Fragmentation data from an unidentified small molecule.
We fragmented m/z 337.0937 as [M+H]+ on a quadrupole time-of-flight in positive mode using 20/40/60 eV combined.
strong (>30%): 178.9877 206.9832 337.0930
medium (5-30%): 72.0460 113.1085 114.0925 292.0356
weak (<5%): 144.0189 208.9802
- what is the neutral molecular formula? C14H16ClF3N2O2
- Give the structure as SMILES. CN(C)C(=O)CCCNC(=O)c1cc(Cl)cc(C(F)(F)F)c1
- Identify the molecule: 4-{[3-chloro-5-(trifluoromethyl)phenyl]formamido}-N,N-dimethylbutanamide
